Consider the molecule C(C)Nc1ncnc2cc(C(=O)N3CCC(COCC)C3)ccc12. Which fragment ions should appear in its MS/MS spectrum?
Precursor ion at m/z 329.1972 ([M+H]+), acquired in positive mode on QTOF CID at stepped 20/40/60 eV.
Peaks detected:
117.045 10
144.057 7
145.069 7
155.061 3
157.065 3
172.072 18
173.095 11
200.083 33
202.099 3
229.109 4
329.198 100
